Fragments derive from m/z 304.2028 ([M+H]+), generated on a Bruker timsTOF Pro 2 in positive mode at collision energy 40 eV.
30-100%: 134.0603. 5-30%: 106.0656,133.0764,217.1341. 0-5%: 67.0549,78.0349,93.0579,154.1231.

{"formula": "C17H25N3O2", "smiles": "O=C(CCc1ccccn1)NC1CCCC1N1CCC(O)C1"}
